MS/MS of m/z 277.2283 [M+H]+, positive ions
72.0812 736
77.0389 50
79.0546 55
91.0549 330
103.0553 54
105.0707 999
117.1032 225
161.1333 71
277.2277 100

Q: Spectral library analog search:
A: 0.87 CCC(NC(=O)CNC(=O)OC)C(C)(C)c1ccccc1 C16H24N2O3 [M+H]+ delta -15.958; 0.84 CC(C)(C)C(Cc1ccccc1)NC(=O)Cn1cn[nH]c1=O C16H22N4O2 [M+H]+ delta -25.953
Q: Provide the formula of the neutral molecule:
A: C17H28N2O
Q: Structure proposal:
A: CCC(NC)C(=O)NC(CC(C)(C)C)c1ccccc1
Q: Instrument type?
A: Bruker timsTOF Pro 2
Q: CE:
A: 20/40/60 eV combined
Q: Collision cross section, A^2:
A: 176.3
